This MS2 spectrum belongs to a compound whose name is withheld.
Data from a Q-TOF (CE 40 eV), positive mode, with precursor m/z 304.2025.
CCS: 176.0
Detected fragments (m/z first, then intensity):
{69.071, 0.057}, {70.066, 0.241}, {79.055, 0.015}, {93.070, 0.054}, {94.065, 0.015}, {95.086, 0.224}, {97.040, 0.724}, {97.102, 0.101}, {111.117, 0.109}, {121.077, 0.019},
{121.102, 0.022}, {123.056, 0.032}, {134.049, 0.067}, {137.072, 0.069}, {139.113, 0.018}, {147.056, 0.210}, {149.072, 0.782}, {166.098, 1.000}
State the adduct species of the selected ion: [M+H]+
neutral_monoisotopic_mass: 303.1947
Write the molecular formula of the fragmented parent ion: C17H26N3O2+
Interpreted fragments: 166.098 C8H12N3O+; 149.072 C8H9N2O+; 147.056 C8H7N2O+; 111.117 C8H15+; 97.102 C7H13+; 97.040 C4H5N2O+; 95.086 C7H11+; 70.066 C4H8N+
Fragment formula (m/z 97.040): C4H5N2O+
From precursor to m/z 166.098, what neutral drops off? C9H14O
Which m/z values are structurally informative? 70.066 = pyrrolinium (proline/pyrrolidine immonium)
MolecularFormula: C17H25N3O2
Total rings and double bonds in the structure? 7
Key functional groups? amide, phenol, pyrrolidine
Deduced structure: CC1CCCCC1CC(=O)N1CCCC1c1ccc(O)nn1
Best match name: 1-[2-(6-hydroxypyridazin-3-yl)pyrrolidin-1-yl]-2-(2-methylcyclohexyl)ethan-1-one
